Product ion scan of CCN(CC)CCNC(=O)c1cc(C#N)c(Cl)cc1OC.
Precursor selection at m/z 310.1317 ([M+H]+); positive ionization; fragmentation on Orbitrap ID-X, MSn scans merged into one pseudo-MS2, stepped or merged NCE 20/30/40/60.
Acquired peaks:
m/e  int  Ion
45.034  24
61.007  27
74.096  78  C4H12N+
75.023  24
78.034  23
88.018  406
100.018  80  C7H2N+
120.044  33
122.987  45  C6H2ClN+
130.040  44
150.982  405  C7H2ClNO+
164.001  56
166.006  26  C8H5ClNO+
184.016  64  C8H7ClNO2+
193.017  117  C9H6ClN2O+
194.000  747  C9H5ClNO2+
222.020  42  C10H7ClN2O2+
237.043  999  C11H10ClN2O2+
310.132  294  C15H21ClN3O2+
